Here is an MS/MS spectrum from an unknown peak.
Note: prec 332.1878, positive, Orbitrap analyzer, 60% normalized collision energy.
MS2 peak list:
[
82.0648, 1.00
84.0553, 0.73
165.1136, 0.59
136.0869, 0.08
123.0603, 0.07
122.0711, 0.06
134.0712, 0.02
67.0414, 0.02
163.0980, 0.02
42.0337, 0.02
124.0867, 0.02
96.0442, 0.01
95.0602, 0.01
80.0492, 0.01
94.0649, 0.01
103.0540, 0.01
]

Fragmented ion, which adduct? [M+H]+
Which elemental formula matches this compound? C17H22FN5O
Structure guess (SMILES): Cc1nc(C2CCN(CC(=O)NCc3ccc(C)c(F)c3)C2)n[nH]1
